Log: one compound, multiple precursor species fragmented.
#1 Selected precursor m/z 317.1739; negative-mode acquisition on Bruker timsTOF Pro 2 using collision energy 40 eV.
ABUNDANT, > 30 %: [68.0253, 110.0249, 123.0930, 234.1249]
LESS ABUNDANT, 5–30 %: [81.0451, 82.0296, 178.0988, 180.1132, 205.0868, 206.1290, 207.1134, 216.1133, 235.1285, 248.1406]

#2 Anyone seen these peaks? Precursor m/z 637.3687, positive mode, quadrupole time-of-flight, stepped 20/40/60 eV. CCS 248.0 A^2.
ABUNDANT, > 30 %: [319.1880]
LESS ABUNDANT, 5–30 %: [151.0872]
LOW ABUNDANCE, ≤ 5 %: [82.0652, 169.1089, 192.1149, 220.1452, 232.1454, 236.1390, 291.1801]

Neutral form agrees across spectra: 318.1812 from 317.1739 as [M-H]-, 318.1807 from 637.3687 as [2M+H]+.
Question: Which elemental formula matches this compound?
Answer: C15H22N6O2
Question: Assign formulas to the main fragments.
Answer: from the [2M+H]+ precursor, 319.1880 C15H23N6O2+; 151.0872 C8H11N2O+; 82.0652 C5H8N+
Question: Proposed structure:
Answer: CC(C)(C)c1cc(C(=O)N2CCC(O)(Cn3ccnn3)C2)[nH]n1
Question: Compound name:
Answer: 1-(3-tert-butyl-1H-pyrazole-5-carbonyl)-3-[(1H-1,2,3-triazol-1-yl)methyl]pyrrolidin-3-ol
